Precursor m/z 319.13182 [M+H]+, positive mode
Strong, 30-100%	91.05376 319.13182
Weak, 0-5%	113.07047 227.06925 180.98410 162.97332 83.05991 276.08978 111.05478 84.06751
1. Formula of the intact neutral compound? C16H19ClN4O
2. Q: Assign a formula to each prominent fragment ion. 227.06925 C9H12ClN4O+; 113.07047 C5H9N2O+; 91.05376 C7H7+
3. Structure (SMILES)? Cn1ncc(Cl)c1C(=O)N1CCN(Cc2ccccc2)CC1
4. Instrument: Orbitrap ID-X
5. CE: NCE 20
